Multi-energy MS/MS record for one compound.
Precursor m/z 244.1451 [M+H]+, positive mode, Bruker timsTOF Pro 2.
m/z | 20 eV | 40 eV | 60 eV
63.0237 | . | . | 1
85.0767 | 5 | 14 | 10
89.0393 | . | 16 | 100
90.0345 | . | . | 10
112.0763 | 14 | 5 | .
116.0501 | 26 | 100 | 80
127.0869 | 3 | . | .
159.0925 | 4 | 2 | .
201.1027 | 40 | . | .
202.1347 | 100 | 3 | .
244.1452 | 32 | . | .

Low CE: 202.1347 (C12H16N3+) most intense. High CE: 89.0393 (C7H5+) most intense.
Fragments	202.1347 C12H16N3+; 201.1027 C12H13N2O+; 116.0501 C8H6N+; 112.0763 C6H10NO+; 89.0393 C7H5+; 85.0767 C4H9N2+
Formula	C14H17N3O
Smiles	CC(=O)N1CCN(Cc2cccc(C#N)c2)CC1
Name	3-[(4-acetylpiperazin-1-yl)methyl]benzonitrile
